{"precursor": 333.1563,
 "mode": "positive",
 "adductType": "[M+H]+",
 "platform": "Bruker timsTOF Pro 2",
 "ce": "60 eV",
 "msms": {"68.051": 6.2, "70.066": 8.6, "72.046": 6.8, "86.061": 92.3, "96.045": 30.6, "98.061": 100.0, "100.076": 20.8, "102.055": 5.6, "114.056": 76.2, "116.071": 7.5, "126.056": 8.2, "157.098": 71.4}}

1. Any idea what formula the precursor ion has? C16H21N4O4+
2. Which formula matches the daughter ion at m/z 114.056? C5H8NO2+
3. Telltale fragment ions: 100.076 = methylene-morpholinium
4. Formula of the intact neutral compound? C16H20N4O4
5. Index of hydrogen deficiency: 9
6. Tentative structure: CNC(=O)C1CN(Cc2nnc(-c3ccccc3OC)o2)CCO1
